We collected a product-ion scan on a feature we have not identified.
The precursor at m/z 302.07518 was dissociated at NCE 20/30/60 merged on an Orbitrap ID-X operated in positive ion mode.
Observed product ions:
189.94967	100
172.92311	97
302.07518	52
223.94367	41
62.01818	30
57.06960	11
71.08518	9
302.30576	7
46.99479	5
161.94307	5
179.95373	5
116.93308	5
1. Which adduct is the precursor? [M+H]+
2. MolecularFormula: C13H20BrNO2
3. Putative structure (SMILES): C(CCC(C)C)C(C)NC(=O)c1ccc(Br)o1
4. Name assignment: 5-bromo-N-(6-methylheptan-2-yl)furan-2-carboxamide
